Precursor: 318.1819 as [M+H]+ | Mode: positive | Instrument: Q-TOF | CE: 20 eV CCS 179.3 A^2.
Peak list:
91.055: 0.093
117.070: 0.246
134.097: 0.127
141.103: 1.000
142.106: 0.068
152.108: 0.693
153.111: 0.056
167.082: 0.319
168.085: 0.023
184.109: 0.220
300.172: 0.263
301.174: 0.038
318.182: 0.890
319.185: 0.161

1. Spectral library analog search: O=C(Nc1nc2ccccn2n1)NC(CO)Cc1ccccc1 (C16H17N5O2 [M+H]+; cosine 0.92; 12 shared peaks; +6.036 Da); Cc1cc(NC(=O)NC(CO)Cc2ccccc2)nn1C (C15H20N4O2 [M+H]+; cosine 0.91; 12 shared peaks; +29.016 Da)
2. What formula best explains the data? C17H23N3O3
3. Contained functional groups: alcohol, urea, benzene ring
4. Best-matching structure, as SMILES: CC(C)(C)c1cc(NC(=O)NC(CO)Cc2ccccc2)no1
